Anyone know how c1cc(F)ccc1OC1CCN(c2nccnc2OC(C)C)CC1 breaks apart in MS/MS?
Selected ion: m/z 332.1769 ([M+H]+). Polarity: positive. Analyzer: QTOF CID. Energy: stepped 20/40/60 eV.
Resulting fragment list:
tall (>30%): 124.0517; 150.0671; 178.0983; 290.1308; 332.1777 | medium (5-30%): 69.0459; 97.0403; 136.0518; 220.1452 | short (<5%): 80.0505; 112.0515; 123.0562; 138.0671; 149.0680; 161.0717; 166.0986
